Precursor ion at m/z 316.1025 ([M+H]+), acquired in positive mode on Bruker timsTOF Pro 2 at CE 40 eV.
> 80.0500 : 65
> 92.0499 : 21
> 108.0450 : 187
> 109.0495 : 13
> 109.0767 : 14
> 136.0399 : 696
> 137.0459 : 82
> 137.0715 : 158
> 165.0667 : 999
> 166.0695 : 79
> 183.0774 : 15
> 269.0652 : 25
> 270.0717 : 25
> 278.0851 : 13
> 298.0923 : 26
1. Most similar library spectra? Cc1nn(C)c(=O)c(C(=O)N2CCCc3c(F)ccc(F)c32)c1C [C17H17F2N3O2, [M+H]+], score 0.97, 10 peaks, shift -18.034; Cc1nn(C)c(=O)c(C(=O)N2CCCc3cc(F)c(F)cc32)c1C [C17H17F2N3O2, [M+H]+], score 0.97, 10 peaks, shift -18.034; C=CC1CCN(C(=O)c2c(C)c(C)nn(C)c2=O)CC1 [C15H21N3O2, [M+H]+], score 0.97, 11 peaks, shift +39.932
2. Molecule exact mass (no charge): 315.0943
3. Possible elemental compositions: C11H19F2NO5S (+0.1 ppm), C9H22ClN5OS2 (-0.7 ppm), C13H16F2N3O2P (+1.3 ppm), C12H12F3N5O2 (+2.9 ppm); 45 CHNOPSFCl formulas within 10 ppm
4. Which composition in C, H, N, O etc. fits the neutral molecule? C12H12F3N5O2
5. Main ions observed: 165.0667 C8H9N2O2+; 137.0715 C7H9N2O+; 136.0399 C7H6NO2+
6. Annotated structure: Cc1nn(C)c(=O)c(C(=O)Nc2cc(C(F)(F)F)n[nH]2)c1C
7. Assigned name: 2,5,6-trimethyl-3-oxo-N-[3-(trifluoromethyl)-1H-pyrazol-5-yl]-2,3-dihydropyridazine-4-carboxamide
